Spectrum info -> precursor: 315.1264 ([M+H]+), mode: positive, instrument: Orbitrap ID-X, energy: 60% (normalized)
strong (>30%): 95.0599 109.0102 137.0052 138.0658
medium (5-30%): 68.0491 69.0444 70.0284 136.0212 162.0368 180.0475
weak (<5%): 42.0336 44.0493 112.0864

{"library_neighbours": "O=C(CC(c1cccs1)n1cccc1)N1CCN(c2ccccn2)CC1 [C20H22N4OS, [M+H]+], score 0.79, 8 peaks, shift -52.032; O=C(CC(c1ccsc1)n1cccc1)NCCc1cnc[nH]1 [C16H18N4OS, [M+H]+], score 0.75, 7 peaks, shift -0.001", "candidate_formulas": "C13H16F2N4O3 (+0.2 ppm), C18H19ClN2O (+1.7 ppm), C12H23FO6S (-2.6 ppm), C8H17ClF2N8O (+3.0 ppm), C16H18N4OS (-3.2 ppm); 22 CHNOPSFCl formulas within 5 ppm", "formula": "C16H18N4OS", "fragments": "138.0658 C6H8N3O+; 137.0052 C7H5OS+; 109.0102 C6H5S+", "groups": "amide; thiophene; pyrazole", "smiles": "O=C(CC(c1ccsc1)n1cccc1)NCCn1cccn1"}
